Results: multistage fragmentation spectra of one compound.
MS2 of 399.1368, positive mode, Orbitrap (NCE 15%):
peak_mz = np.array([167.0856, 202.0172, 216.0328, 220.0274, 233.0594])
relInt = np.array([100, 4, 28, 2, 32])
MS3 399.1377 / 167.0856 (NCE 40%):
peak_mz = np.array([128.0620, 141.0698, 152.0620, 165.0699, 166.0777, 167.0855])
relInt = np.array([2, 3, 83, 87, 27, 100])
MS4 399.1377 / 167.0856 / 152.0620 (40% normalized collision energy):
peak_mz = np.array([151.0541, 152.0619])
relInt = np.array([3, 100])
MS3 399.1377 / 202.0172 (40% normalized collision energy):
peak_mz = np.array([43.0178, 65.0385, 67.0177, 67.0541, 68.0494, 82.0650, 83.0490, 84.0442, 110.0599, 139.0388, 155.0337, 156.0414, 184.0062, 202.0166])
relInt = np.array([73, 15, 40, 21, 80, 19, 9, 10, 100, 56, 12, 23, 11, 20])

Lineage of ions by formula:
C21H23N2O4S+, minus C8H12N2O4S gives C13H11+, minus CH3 gives C12H8+
C21H23N2O4S+, minus C14H15N gives C7H8NO4S+
{"adduct": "[M+H]+", "formula": "C21H22N2O4S", "smiles": "Cc1oc(C)c(S(N)(=O)=O)c1C(=O)N(C)Cc1ccccc1-c1ccccc1"}
